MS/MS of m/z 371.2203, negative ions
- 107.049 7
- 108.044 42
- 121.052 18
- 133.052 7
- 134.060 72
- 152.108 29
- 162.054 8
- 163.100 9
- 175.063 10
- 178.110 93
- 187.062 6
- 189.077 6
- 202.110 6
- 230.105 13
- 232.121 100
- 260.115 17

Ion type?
[M-H]-
Predicted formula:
C19H28N6O2
The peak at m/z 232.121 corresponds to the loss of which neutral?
C8H13NO
Give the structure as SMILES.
O=C(Nc1cnc(N2CCNCC2)nc1)C1CC(=O)N(C2CCCCC2)C1
Can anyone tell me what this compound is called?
1-cyclohexyl-5-oxo-N-[2-(piperazin-1-yl)pyrimidin-5-yl]pyrrolidine-3-carboxamide
MS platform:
Bruker timsTOF Pro 2
Energy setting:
60 eV
CCS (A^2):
208.3
